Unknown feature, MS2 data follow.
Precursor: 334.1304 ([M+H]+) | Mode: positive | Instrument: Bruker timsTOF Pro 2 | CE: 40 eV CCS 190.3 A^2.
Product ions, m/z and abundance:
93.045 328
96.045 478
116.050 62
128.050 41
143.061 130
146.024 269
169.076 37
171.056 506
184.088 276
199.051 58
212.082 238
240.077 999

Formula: C18H15N5O2
Smiles: Cc1nccc(C(=O)Nc2cccc(C(=O)Nc3ccccn3)c2)n1
